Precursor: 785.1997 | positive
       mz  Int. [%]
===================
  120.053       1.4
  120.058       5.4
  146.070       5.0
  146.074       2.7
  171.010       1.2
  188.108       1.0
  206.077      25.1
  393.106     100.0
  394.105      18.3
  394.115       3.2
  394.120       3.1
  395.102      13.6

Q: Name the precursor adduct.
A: [2M+H]+
Q: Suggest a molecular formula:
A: C17H20N4O3S2
Q: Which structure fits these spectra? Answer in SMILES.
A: COc1ccc(S(=O)(=O)NC(CCSC)c2nnc3ccccn23)cc1
Q: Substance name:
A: 4-methoxy-N-[3-(methylsulfanyl)-1-{[1,2,4]triazolo[4,3-a]pyridin-3-yl}propyl]benzene-1-sulfonamide
Q: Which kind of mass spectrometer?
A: Bruker timsTOF Pro 2
Q: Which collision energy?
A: stepped 20/40/60 eV
Q: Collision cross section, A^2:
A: 275.7
